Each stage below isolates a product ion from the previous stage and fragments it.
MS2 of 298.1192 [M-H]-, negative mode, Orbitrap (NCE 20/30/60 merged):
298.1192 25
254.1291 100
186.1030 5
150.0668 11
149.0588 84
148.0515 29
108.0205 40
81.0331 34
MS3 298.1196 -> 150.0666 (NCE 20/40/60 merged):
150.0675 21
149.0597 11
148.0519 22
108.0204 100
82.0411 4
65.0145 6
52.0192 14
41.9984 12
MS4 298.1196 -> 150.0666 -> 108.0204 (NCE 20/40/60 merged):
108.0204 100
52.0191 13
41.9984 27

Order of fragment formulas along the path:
C16H16N3O3- -(C9H8O2)-> C7H8N3O- -(C3H6)-> C4H2N3O-
Question: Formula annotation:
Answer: C16H17N3O3
Question: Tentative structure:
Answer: CC(c1ccccc1)n1ccc(NC(=O)C2(C(=O)O)CC2)n1
